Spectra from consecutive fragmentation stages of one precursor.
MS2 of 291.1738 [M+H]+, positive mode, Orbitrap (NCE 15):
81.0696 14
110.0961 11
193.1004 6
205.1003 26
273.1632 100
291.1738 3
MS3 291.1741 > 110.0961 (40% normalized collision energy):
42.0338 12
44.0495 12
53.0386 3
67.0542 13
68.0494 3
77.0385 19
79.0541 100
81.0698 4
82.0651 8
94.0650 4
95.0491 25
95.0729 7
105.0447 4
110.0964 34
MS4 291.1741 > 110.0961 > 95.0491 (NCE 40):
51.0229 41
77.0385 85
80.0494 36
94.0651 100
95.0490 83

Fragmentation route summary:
C13H27N2O3S+ -(C6H15NO3S)-> C7H12N+
1. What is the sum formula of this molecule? C13H26N2O3S
2. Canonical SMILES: C1CN(S(=O)(=O)N(C)CC2(O)CCCC2)CCC1C
